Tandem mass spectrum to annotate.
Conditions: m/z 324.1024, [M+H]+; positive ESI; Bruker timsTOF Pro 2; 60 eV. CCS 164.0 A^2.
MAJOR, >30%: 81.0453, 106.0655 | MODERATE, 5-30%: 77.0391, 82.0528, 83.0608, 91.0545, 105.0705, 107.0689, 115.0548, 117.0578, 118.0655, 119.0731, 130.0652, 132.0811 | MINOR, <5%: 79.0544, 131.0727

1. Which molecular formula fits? C14H17N3O4S
2. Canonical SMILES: Cn1cnc(S(=O)(=O)Nc2ccc(CCCC(=O)O)cc2)c1
